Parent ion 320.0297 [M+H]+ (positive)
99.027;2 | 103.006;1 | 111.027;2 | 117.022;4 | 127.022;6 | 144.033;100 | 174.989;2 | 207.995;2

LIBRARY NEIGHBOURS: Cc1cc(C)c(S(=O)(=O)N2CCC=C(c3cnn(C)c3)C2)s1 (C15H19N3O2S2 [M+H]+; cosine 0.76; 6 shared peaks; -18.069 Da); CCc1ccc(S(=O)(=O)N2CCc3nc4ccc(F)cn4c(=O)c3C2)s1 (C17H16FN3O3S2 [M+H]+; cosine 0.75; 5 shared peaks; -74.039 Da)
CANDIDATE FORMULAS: C13H9ClF3NO3 (+0.4 ppm), C11H6ClN7O3 (+1.1 ppm), C11H14ClN3O2S2 (+2.6 ppm), C10H19Cl2NO2S2 (-3.1 ppm), C17H9N3S2 (-4.3 ppm); 77 CHNOPSFCl formulas within 10 ppm
FORMULA: C11H14ClN3O2S2
PRECURSOR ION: C11H15ClN3O2S2+
FRAGMENTS: 144.033 C5H7ClN3+; 117.022 C4H6ClN2+
GROUPS: sulfonamide, thiophene, pyrazole, aryl chloride
SMILES: Cc1cc(S(=O)(=O)Nc2c(Cl)c(C)nn2C)sc1C
INSTRUMENT: Bruker timsTOF Pro 2
COLLISION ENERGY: 40 eV
CCS: 166.6
